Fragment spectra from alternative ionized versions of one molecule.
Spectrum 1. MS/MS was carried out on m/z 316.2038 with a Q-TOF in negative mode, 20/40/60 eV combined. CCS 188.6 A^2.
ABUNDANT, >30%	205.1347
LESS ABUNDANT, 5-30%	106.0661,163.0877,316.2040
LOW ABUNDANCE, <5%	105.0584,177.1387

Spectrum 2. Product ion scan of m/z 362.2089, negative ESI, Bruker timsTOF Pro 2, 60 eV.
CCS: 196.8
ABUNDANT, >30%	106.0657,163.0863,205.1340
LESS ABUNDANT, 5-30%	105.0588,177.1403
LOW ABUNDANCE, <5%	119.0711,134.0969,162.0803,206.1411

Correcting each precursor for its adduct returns 317.2111 from 316.2038 as [M-H]-, 317.2107 from 362.2089 as [M+HCOO]-.
FORMULA: C18H27N3O2
FRAGMENTS: from the [M+HCOO]- precursor, 205.1340 C12H17N2O-; 177.1403 C11H17N2-; 163.0863 C9H11N2O-; 106.0657 C7H8N-; 105.0588 C7H7N-
SMILES: Cc1ccc(NC(=O)NC2CCCC2)cc1C(=O)N(C)C(C)C
NAME: 5-[(cyclopentylcarbamoyl)amino]-N,2-dimethyl-N-(propan-2-yl)benzamide
